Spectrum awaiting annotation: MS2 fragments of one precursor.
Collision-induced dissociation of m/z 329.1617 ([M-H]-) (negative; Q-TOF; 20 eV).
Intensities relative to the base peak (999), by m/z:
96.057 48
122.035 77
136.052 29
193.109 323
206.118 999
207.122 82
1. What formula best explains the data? C17H22N4O3
2. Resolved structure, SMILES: COc1ccc2c(c1)OC(C)(C)CN(C(=O)Nc1cnn(C)c1)C2
3. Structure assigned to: 8-methoxy-2,2-dimethyl-N-(1-methyl-1H-pyrazol-4-yl)-2,3,4,5-tetrahydro-1,4-benzoxazepine-4-carboxamide
